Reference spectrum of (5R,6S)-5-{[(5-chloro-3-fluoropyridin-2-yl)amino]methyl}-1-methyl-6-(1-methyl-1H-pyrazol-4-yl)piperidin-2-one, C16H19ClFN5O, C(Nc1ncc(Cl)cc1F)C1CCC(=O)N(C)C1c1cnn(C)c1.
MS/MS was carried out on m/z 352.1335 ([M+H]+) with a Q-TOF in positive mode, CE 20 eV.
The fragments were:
121.0767 = 2
133.0765 = 7 "C8H9N2+"
159.0124 = 3 "C6H5ClFN2+"
163.0870 = 4 "C9H11N2O+"
175.0874 = 2 "C10H11N2O+"
194.1297 = 100 "C10H16N3O+"
206.1294 = 37 "C11H16N3O+"
352.1338 = 2 "C16H20ClFN5O+"
CCS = 179.5
